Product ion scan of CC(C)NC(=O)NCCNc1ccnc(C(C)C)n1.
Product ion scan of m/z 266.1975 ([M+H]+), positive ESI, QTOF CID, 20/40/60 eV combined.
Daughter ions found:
[69.0457, 29] C3H5N2+, [87.0561, 150] C3H7N2O+, [95.0609, 37] C5H7N2+, [112.0875, 26] C5H10N3+, [121.0766, 22] C7H9N2+, [123.0813, 72], [129.1028, 139] C6H13N2O+, [138.1032, 404] C7H12N3+, [148.0874, 26] C8H10N3+, [149.0950, 21], [151.1109, 41], [164.1188, 191] C9H14N3+, [181.1455, 999] C9H17N4+, [207.1247, 615] C10H15N4O+, [266.1983, 397] C13H24N5O+
